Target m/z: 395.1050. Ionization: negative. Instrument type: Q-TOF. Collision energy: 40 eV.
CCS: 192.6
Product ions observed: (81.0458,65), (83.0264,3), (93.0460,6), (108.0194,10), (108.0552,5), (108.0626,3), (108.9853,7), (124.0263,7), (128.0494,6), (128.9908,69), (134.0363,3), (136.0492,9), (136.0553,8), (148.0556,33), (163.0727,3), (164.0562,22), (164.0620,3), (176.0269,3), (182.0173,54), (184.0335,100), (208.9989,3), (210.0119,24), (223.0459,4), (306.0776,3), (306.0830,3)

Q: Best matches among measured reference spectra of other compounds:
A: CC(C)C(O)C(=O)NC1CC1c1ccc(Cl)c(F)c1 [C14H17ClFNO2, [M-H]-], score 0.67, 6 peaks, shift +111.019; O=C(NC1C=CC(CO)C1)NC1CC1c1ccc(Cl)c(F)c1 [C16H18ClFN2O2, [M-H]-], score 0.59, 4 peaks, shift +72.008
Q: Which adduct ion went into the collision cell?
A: [M+HCOO]-
Q: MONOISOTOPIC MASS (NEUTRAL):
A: 350.1058
Q: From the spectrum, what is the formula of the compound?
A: C15H16ClFN6O
Q: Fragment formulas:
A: 184.0335 C9H8ClFN-; 128.9908 C6H3ClF-; 81.0458 C4H5N2-
Q: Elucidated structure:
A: n1nc(CNC(=O)NC2CC2c2ccc(Cl)c(F)c2)n(C2CC2)n1
